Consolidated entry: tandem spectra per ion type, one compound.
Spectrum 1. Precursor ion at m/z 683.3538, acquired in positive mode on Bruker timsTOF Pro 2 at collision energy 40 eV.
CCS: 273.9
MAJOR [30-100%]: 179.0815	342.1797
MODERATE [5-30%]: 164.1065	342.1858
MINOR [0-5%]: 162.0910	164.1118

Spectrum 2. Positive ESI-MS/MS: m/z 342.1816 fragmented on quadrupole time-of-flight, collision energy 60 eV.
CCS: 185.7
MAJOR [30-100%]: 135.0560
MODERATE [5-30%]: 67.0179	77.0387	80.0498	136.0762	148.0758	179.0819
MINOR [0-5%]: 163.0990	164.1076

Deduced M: 341.1733 from 683.3538 as [2M+H]+, 341.1743 from 342.1816 as [M+H]+.
Suggest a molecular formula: C19H23N3O3. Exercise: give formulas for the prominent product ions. from the [M+H]+ precursor, 179.0819 C9H11N2O2+; 148.0758 C9H10NO+; 135.0560 C7H7N2O+; 77.0387 C6H5+; 67.0179 C4H3O+. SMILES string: COc1ccc2c(c1)CCCN2C(=O)c1n[nH]c2c1CC(C)OC2C.
